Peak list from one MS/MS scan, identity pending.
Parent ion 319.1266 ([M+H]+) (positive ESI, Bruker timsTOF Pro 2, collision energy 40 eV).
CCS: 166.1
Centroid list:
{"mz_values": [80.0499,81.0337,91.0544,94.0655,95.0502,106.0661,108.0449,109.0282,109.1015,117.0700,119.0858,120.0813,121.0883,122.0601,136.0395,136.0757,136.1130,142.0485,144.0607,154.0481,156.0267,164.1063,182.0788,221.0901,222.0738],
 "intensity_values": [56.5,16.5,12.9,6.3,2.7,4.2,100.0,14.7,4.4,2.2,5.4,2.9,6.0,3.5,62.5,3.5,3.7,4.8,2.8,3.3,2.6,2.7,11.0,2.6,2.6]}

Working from [M+H]+: M = 319.1266 - 1.0073 = 318.1193 Da.
Of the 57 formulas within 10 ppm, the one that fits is C14H17F3N2O3 (+0.6 ppm, RDBE 6).
Reading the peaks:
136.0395 C7H6NO2+, loss of C7H12F3NO
109.0282 C6H5O2+, loss of C8H13F3N2O
108.0449 C6H6NO+, loss of C8H12F3NO2
81.0337 C5H5O+, loss of C9H13F3N2O2
80.0499 C5H6N+, loss of C9H12F3NO3
Record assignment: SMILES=CC1(C)CN(C(=O)c2ocnc2C2CC2)CC(C(F)(F)F)O1; formula=C14H17F3N2O3
Stereochemistry: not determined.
